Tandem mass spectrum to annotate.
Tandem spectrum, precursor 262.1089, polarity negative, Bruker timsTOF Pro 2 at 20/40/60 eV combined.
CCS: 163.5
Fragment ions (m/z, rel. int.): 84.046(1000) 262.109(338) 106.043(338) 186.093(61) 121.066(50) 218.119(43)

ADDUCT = [M-H]-
FORMULA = C14H17NO4
SMILES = COc1ccccc1CCNC(=O)C1(C(=O)O)CC1
